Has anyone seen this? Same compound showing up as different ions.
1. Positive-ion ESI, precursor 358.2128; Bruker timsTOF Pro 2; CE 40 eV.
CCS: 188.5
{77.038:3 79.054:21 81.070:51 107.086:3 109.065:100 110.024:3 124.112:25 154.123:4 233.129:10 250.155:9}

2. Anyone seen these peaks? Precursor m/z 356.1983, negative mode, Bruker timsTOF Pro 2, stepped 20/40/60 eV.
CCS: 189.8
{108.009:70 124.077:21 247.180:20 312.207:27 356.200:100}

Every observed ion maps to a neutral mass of 357.2055 from 358.2128 as [M+H]+; 357.2056 from 356.1983 as [M-H]-.
formula: C20H27N3O3
fragments: from the [M+H]+ precursor, 233.129 C13H17N2O2+, 124.112 C8H14N+, 109.065 C7H9O+, 81.070 C6H9+, 79.054 C6H7+
smiles: N(C(=O)C1C2CCCC21)C1CN(C(=O)Cc2ccon2)CC2(CCC2)C1
